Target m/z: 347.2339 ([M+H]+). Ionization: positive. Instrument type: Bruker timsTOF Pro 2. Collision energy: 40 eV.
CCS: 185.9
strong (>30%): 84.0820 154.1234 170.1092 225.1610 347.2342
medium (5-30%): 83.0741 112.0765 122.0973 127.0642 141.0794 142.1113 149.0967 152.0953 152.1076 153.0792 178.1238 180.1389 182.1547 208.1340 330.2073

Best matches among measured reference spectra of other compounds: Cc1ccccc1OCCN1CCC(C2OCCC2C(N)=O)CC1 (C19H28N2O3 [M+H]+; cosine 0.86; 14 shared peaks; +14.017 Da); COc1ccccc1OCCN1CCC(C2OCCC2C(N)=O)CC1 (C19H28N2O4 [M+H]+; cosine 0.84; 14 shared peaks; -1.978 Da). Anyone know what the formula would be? C20H30N2O3. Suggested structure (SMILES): Cc1cccc(C)c1OCCN1CCC(C2OCCC2C(N)=O)CC1. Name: (2R,3S)-2-{1-[2-(2,6-dimethylphenoxy)ethyl]piperidin-4-yl}oxolane-3-carboxamide.
